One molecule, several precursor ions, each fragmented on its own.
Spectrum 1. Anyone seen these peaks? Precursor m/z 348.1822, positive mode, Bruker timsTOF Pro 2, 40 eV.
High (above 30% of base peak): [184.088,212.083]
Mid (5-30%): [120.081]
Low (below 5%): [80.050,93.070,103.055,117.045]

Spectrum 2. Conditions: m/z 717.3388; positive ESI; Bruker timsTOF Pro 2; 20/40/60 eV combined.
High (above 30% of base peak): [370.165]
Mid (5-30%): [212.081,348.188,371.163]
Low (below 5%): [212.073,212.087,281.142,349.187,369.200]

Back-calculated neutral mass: 347.1749 from 348.1822 as [M+H]+, 347.1748 from 717.3388 as [2M+Na]+.
Which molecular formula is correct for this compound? C20H21N5O
Major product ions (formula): from the [M+H]+ precursor, 212.083 C12H10N3O+; 184.088 C11H10N3+; 120.081 C8H10N+; 103.055 C8H7+
Compound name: 3-cyclopropyl-5-{4-[2-(1H-pyrrol-2-yl)pyrrolidine-1-carbonyl]phenyl}-1H-1,2,4-triazole
Molecular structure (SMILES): O=C(c1ccc(-c2nc(C3CC3)n[nH]2)cc1)N1CCCC1c1ccc[nH]1
